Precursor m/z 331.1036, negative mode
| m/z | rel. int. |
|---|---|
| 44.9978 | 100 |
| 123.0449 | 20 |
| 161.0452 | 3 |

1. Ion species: [M+HCOO]-
2. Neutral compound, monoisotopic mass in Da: 286.1053
3. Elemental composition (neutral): C13H18O7
4. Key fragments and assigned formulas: 123.0449 C7H7O2-, 44.9978 CHO2-
5. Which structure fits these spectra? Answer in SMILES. C1(O)C(O)C(CO)OC(Oc2ccc(CO)cc2)C1O
6. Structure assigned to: Gastrodin
7. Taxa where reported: Gastrodia elata, Gymnadenia conopsea, Anoectochilus formosanus, Anoectochilus koshunensis
8. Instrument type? Orbitrap ID-X
9. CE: NCE 20
